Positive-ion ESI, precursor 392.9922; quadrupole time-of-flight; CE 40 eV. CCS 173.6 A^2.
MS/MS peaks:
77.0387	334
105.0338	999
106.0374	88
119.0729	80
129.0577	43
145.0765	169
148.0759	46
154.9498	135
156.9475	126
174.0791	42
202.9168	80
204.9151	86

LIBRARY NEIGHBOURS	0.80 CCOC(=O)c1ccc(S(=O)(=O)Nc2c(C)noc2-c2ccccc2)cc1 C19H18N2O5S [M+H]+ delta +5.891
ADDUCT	[M+H]+
NEUTRAL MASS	391.9830
FORMULA	C16H13BrN2O3S
FRAGMENTS	202.9168 C6H4BrOS+; 174.0791 C10H10N2O+; 154.9498 C6H4Br+; 145.0765 C9H9N2+; 129.0577 C9H7N+; 77.0387 C6H5+
DIAGNOSTIC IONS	77.0387 = phenyl
NAME	3-bromo-N-(3-methyl-5-phenyl-1,2-oxazol-4-yl)benzene-1-sulfonamide
SMILES	Cc1noc(-c2ccccc2)c1NS(=O)(=O)c1cccc(Br)c1
